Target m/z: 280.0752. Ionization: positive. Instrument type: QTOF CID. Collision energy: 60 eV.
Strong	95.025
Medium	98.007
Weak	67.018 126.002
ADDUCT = [M+H]+
CANDIDATE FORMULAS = C12H13N3O3S (+0.6 ppm), C10H15F2N3S2 (+1.4 ppm), C7H8F3N7O2 (-4.4 ppm), C7H13F4N3O2S (+5.2 ppm); 41 CHNOPSFCl formulas within 10 ppm
FORMULA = C12H13N3O3S
PRECURSOR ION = C12H14N3O3S+
FRAGMENTS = 98.007 C4H4NS+; 95.025 C4H3N2O+
GROUPS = carboxylic acid; amide; thiophene; pyrazole
SMILES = CCCn1nccc1C(=O)Nc1cc(C(=O)O)cs1
